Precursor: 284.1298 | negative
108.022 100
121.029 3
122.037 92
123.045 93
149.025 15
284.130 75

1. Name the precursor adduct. [M-H]-
2. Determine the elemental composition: C17H19NO3
3. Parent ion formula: C17H18NO3-
4. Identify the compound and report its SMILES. O=C(COc1ccc(O)cc1)NCCCc1ccccc1
5. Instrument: Bruker timsTOF Pro 2
6. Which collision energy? 20/40/60 eV combined
7. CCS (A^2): 168.9
